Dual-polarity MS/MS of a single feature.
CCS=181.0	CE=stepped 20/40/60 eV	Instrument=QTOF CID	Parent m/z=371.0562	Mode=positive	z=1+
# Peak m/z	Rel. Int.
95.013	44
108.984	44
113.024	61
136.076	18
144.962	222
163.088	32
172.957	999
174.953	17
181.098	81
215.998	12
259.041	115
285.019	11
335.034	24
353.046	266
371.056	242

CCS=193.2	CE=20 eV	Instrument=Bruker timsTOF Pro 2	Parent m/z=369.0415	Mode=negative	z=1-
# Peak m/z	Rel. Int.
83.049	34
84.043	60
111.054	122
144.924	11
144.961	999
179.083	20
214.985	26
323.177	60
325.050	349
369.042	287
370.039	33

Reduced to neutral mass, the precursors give 370.0489 from 371.0562 as [M+H]+; 370.0488 from 369.0415 as [M-H]-.
What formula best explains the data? C16H16Cl2N2O4
Product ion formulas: from the [M-H]- precursor, 325.050 C15H15Cl2N2O2-; 144.961 C6H3Cl2-; 83.049 C5H7O-
Annotation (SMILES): c1cc(Cl)c(Cl)c(C(=O)N2CCN(C(=O)C3(C(=O)O)CC3)CC2)c1
What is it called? 1-[4-(2,3-dichlorobenzoyl)piperazine-1-carbonyl]cyclopropane-1-carboxylic acid
